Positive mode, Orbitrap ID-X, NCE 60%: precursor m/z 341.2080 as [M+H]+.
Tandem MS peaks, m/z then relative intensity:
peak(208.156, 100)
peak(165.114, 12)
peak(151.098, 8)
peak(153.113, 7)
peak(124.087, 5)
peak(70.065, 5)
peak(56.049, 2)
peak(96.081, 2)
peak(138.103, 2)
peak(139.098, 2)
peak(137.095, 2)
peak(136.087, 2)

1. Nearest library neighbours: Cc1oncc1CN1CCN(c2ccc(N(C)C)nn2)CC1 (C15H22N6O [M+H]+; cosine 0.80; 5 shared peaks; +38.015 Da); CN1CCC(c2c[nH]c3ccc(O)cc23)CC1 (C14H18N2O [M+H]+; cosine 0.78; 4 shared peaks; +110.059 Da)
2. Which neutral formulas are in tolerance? C18H24N6O (-1.3 ppm), C17H28N2O5 (+2.7 ppm), C15H33FN2OS2 (-3.3 ppm); 17 CHNOPSFCl formulas within 5 ppm
3. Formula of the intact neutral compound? C18H24N6O
4. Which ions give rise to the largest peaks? 208.156 C10H18N5+; 165.114 C8H13N4+; 151.098 C7H11N4+
5. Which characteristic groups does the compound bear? urea; benzene ring; piperazine
6. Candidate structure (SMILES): Cc1cccc(NC(=O)N2CCN(c3cnnc(N(C)C)c3)CC2)c1
